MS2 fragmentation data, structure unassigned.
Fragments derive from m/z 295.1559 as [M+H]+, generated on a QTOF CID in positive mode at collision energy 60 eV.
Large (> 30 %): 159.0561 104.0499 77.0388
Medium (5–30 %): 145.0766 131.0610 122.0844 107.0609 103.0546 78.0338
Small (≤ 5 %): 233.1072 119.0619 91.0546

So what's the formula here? C17H18N4O. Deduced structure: Cc1ccc2[nH]nc(C(=O)Nc3ccccc3N(C)C)c2c1. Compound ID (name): N-[2-(dimethylamino)phenyl]-5-methyl-1H-indazole-3-carboxamide.
